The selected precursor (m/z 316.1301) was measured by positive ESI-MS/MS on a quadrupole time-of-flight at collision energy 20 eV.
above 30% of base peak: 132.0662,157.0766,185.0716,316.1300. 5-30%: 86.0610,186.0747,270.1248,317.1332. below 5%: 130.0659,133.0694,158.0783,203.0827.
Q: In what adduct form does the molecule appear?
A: [M+H]+
Q: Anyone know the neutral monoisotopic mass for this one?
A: 315.1219
Q: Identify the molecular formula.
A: C16H17N3O4
Q: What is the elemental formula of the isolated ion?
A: C16H18N3O4+
Q: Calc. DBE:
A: 10
Q: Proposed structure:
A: O=C(O)C1COCCN1C(=O)Cc1ccc(-n2cccn2)cc1
